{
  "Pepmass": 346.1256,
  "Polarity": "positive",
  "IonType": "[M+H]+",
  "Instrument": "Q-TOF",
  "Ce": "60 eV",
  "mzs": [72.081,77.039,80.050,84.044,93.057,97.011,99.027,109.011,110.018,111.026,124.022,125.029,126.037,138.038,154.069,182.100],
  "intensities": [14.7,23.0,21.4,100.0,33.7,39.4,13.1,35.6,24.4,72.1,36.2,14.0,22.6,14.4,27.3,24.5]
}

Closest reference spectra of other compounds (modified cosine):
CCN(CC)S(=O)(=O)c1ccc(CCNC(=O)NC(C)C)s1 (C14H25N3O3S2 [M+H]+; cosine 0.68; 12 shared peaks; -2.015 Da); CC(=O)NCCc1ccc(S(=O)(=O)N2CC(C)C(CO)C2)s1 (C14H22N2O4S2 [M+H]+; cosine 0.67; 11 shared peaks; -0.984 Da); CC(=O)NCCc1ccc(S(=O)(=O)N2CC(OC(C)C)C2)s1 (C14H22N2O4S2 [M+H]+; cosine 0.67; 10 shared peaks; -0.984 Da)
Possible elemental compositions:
C14H23N3O3S2 (+0.7 ppm), C12H20FN7S2 (-6.5 ppm), C9H21ClFN7O2S (+9.6 ppm); 68 CHNOPSFCl formulas within 10 ppm
Suggest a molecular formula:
C14H23N3O3S2
Which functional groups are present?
sulfonamide, urea, thiophene
Putative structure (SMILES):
CCN(CC)S(=O)(=O)c1ccc(CCNC(=O)N2CCC2)s1
Common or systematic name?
N-{2-[5-(diethylsulfamoyl)thiophen-2-yl]ethyl}azetidine-1-carboxamide
